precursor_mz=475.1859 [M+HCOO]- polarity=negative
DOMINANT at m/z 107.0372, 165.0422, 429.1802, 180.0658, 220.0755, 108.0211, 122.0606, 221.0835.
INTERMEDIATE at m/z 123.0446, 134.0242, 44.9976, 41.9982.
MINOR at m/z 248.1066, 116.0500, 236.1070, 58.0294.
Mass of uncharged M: 430.1893
Provide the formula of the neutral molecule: C26H26N2O4
Losses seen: CH2O2 (formic acid from the adduct) to 429.1802
Indicative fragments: 41.9982 = cyanate
What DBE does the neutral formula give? 15
Any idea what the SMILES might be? COc1ccc(OCC(=O)NCC(c2ccc(OC)cc2)c2c[nH]c3ccccc23)cc1
MS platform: Orbitrap ID-X, MSn scans merged into one pseudo-MS2
CE: merged NCE 15/20/40/60
